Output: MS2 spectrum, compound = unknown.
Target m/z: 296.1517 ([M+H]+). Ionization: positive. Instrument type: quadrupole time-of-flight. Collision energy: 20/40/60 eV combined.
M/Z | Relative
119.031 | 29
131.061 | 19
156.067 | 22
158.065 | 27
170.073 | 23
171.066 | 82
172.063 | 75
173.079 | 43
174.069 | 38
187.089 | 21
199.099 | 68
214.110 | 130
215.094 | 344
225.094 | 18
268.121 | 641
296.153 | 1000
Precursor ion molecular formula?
C16H18N5O+
Neutral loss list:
C2H4 (ethylene) to 268.121
Formula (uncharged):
C16H17N5O
Detected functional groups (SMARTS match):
pyridine; pyrazole
Please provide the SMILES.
Cc1cc(C)n(-c2ccc(-c3noc(C4CCC4)n3)cn2)n1
